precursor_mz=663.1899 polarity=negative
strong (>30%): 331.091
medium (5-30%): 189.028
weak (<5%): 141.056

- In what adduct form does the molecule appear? [2M-H]-
- How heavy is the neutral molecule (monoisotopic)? 332.0984
- Best-fit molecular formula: C14H15F3N2O4
- Which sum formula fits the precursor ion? C28H29F6N4O8-
- Assign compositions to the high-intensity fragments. 331.091 C14H14F3N2O4-; 189.028 C7H4F3N2O-
- Assigned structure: O1CCC(CC(=O)O)(NC(=O)c2cncc(C(F)(F)F)c2)CC1
- Instrument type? Bruker timsTOF Pro 2
- CE: stepped 20/40/60 eV
- Collision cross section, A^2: 247.9
